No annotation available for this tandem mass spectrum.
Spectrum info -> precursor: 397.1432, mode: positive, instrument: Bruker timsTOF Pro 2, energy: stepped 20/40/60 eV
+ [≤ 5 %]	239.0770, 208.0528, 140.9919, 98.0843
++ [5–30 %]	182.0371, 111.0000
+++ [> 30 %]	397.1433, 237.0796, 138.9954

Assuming [M+H]+, what neutral mass results? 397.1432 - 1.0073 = 396.1359 Da.
Accurate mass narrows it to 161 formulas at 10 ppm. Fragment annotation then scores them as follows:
C16H18F2N6O4 +0.4 ppm, 100%
C16H24ClF3N4S -0.8 ppm, 100%
C21H21ClN4O2 +1.6 ppm, 98%
C13H19F3N6O5 -2.5 ppm, 100%
C21H21ClN4O2 and C16H18F2N6O4 explain the fragments about equally well. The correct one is C21H21ClN4O2 (+1.6 ppm, RDBE 13).
Fragment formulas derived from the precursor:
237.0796 C12H14ClN2O+, loss of C9H8N2O
208.0528 C11H11ClNO+, loss of C10H11N3O
182.0371 C9H9ClNO+, loss of C12H13N3O
138.9954 C7H4ClO+, loss of C14H18N4O
111.0000 C6H4Cl+, loss of C15H18N4O2
All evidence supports C21H21ClN4O2 with the connectivity O=c1c2ccccc2nc(CN2CCN(C(=O)c3ccc(Cl)cc3)CC2)n1C.
